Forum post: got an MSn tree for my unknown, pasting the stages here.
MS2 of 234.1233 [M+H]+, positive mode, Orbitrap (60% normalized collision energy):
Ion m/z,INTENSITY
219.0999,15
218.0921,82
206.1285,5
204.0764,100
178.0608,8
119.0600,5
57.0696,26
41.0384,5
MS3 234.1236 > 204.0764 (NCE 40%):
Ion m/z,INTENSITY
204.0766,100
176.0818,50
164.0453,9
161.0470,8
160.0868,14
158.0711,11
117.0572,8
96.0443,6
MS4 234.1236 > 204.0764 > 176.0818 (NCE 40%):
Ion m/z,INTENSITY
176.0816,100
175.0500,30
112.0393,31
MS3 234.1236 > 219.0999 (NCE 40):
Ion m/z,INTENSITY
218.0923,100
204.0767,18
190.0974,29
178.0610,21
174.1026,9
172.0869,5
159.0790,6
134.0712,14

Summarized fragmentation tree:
C12H16N3O2+ -(C2H6)-> C10H10N3O2+ -(CO)-> C9H10N3O+
C12H16N3O2+ -(CH3)-> C11H13N3O2+
Question: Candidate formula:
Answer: C12H15N3O2
Question: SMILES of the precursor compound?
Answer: Cn1nc(C(C)(C)C)c2cc(C(=O)O)cnc21
Question: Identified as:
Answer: 3-tert-butyl-1-methyl-1H-pyrazolo[3,4-b]pyridine-5-carboxylic acid
